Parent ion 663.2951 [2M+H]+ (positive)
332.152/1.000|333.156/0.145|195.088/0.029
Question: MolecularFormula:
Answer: C16H18FN5O2
Question: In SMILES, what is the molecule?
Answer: c1(C)c(NC(=O)C2CC(=O)N(c3ccc(F)c(C)c3)C2)nnn1C
Question: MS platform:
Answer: Bruker timsTOF Pro 2
Question: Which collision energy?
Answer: 20 eV
Question: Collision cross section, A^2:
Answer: 237.3
